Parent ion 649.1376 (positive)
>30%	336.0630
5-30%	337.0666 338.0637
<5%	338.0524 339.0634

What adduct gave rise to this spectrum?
[2M+Na]+
Molecular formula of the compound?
C12H15N3O5S
Instrument:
Bruker timsTOF Pro 2
Energy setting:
20 eV
CCS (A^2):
243.0
